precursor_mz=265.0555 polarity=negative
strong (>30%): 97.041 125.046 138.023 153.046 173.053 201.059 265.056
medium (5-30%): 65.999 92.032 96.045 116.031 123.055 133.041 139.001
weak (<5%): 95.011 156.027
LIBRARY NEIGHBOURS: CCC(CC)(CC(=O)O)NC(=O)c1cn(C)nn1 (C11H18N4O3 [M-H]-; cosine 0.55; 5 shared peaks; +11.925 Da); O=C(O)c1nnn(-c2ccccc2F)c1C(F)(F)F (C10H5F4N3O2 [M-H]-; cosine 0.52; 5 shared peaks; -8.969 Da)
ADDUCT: [M-H]-
FORMULA: C8H9F3N4O3
PRECURSOR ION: C8H8F3N4O3-
SMILES: Cn1cc(C(=O)NC(CC(=O)O)C(F)(F)F)nn1
INSTRUMENT: Bruker timsTOF Pro 2
COLLISION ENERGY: stepped 20/40/60 eV
CCS: 153.1
